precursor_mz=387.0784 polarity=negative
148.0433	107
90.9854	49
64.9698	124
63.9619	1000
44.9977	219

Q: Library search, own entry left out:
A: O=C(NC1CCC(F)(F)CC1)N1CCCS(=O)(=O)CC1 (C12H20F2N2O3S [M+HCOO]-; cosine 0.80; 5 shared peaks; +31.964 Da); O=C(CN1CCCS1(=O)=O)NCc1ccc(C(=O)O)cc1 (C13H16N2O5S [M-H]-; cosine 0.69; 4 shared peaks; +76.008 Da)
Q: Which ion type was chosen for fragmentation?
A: [M+HCOO]-
Q: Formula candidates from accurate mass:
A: C14H19N2O4PS (-0.3 ppm), C15H19ClN2O3S (-0.9 ppm), C12H14N4O8 (-2.8 ppm), C11H17F2N2O6P (+2.8 ppm); 52 CHNOPSFCl formulas within 5 ppm
Q: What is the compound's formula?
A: C15H19ClN2O3S
Q: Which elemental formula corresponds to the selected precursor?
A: C16H20ClN2O5S-
Q: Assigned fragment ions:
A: 148.0433 C5H10NO2S-; 90.9854 C2H3O2S-; 64.9698 HO2S-; 63.9619 O2S-
Q: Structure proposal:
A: c12c(Cl)cccc1C(NC(=O)N1CCCS(=O)(=O)CC1)CC2
Q: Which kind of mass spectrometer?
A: Orbitrap ID-X
Q: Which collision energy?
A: NCE 60
